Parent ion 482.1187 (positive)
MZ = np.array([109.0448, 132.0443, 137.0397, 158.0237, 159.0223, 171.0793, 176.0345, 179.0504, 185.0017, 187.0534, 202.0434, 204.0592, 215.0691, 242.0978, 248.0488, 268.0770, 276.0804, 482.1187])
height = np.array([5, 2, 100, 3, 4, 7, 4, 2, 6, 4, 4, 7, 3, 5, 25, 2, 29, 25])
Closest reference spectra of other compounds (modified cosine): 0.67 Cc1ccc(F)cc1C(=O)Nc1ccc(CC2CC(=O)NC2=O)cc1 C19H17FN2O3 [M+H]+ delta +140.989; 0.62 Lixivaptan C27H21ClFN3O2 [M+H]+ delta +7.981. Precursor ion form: [M+H]+. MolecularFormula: C24H20FN3O5S. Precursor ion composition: C24H21FN3O5S+. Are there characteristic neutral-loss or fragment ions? 109.0448 = fluorobenzyl. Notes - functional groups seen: ester, lactam, ketone, benzene ring, pyridine, thiazole, aryl fluoride. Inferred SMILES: CCOC(=O)c1sc(N2C(=O)C(=O)C(=C(O)c3ccc(C)c(F)c3)C2c2cccnc2)nc1C. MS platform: Orbitrap ID-X. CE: merged NCE 20/45/60.
